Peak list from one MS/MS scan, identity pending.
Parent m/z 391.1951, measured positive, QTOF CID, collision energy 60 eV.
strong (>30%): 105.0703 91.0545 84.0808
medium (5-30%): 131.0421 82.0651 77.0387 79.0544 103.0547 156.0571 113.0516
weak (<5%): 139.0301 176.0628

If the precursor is [M+H]+, then M = 391.1951 - 1.0073 = 390.1878 Da.
93 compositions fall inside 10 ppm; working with C20H24F2N4O2 (+2.8 ppm; RDBE 10).
Sub-formulas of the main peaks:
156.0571 C6H7FN3O+, loss of C14H18FNO
131.0421 C5H5F2N2+, loss of C15H20N2O2
105.0703 C8H9+, loss of C12H16F2N4O2
103.0547 C8H7+, loss of C12H18F2N4O2
91.0545 C7H7+, loss of C13H18F2N4O2; benzyl/tropylium
84.0808 C5H10N+, loss of C15H15F2N3O2; tetrahydropyridinium (piperidine type)
82.0651 C5H8N+, loss of C15H17F2N3O2
79.0544 C6H7+, loss of C14H18F2N4O2
77.0387 C6H5+, loss of C14H20F2N4O2; phenyl
Portions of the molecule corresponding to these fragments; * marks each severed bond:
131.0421 *Cn1ccc(C(F)F)n1
105.0703 *CCc1ccccc1
103.0547 *CCc1ccccc1
91.0545 *Cc1ccccc1
The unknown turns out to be 2-[3-(difluoromethyl)-1H-pyrazol-1-yl]-N-[1-(3-phenylpropanoyl)piperidin-4-yl]acetamide; its formula is C20H24F2N4O2 and its SMILES is C(F)(F)c1ccn(CC(=O)NC2CCN(C(=O)CCc3ccccc3)CC2)n1.
